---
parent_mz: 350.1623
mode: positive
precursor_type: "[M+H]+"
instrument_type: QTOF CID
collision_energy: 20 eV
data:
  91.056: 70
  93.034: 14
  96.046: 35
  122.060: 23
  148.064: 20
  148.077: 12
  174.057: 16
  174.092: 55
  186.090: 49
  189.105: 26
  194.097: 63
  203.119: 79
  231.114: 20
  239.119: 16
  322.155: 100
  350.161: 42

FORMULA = C19H19N5O2
SMILES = N(C(=O)Cn1nnc2ccccc21)C1CC(=O)N(Cc2ccccc2)C1
